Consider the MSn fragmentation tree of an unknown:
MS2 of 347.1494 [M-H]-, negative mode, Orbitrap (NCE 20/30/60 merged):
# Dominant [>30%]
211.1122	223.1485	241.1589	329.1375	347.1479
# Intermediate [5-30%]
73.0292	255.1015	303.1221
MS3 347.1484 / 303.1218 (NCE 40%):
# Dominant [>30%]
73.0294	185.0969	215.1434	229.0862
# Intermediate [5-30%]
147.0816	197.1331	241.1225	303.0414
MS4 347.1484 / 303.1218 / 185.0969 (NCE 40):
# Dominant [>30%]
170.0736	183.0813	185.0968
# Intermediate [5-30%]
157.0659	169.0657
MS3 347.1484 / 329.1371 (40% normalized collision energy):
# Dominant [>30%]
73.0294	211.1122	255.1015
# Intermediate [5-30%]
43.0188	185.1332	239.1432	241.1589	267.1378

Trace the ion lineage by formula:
C19H23O6-, minus C2H4O gives C17H19O5-, minus C4H6O4 gives C13H13O-
C19H23O6-, minus H2O gives C19H21O5-
1. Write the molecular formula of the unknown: C19H24O6
2. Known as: Gibberellin A54
3. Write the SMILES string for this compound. C=C1CC23CC1CCC2C12OC(=O)C(C)(C(O)CC1O)C2C3C(=O)O
